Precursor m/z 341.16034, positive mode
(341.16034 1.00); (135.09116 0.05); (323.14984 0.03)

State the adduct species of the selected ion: [M+H]+
What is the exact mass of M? 340.1535
Possible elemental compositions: C18H20N4O3 (-1.4 ppm), C11H25FN6OS2 (+4.5 ppm), C8H21ClF4N8 (+4.9 ppm); 27 CHNOPSFCl formulas within 5 ppm
Deduce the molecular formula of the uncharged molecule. C18H20N4O3
Can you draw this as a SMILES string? COC(=O)c1ccc(NC(=O)c2cc(N3CCCCC3)ncn2)cc1
Which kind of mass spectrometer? Orbitrap ID-X
Collision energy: NCE 20%
